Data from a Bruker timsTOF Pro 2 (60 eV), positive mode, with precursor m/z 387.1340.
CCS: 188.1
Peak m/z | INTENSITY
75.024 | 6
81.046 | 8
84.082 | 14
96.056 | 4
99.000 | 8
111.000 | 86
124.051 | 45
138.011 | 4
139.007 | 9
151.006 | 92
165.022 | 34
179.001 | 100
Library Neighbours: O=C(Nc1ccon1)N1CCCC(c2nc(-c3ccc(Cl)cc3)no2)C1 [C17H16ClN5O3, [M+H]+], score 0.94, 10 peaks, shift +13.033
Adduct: [M+H]+
Neutral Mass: 386.1258
Candidate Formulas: C18H19ClN6O2 (+2.4 ppm), C10H20ClF5N6O2 (+2.8 ppm), C12H26N4O6S2 (-6.9 ppm), C26H20ClF (+7.7 ppm), C18H24ClFN2O2S (+9.4 ppm); 140 CHNOPSFCl formulas within 10 ppm
Formula: C18H19ClN6O2
Diagnostic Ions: 84.082 = tetrahydropyridinium (piperidine type)
Groups: urea; benzene ring; piperidine; pyrazole; aryl chloride
Smiles: Cn1cc(NC(=O)N2CCCC(c3nc(-c4ccc(Cl)cc4)no3)C2)cn1
